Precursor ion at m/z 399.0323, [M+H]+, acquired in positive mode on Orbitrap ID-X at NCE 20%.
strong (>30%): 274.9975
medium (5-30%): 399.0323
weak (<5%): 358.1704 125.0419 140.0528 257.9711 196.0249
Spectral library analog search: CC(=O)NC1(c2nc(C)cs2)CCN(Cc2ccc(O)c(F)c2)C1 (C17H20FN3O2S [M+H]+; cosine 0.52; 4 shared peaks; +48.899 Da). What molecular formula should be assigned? C16H18N2O2S4. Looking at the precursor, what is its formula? C16H19N2O2S4+. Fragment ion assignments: 274.9975 C9H11N2O2S3+. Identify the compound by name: 5-(4-ETHYL-1,3-THIAZOL-2-YL)-N-[1-(THIOPHEN-2-YL)PROPYL]THIOPHENE-2-SULFONAMIDE. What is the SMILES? CCc1csc(-c2ccc(S(=O)(=O)NC(CC)c3cccs3)s2)n1.
